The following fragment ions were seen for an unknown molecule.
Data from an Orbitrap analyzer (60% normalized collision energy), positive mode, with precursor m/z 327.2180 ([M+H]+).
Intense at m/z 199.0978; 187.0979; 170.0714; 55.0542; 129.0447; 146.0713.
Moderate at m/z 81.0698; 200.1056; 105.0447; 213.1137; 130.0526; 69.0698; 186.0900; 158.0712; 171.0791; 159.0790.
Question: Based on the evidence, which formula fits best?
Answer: C19H26N4O
Question: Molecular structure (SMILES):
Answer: Cc1nc(NCCC2CC(C)OC(C)C2)cc(-c2ccccn2)n1
